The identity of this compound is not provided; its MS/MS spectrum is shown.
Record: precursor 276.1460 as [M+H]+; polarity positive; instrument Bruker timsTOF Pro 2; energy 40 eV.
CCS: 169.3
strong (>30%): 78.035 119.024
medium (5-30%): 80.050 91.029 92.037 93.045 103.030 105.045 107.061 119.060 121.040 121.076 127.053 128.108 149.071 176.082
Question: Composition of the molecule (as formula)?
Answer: C13H17N5O2
Question: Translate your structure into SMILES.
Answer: C1(C)(CC)CN(C(=O)c2ccc3nnnn3c2)CCO1
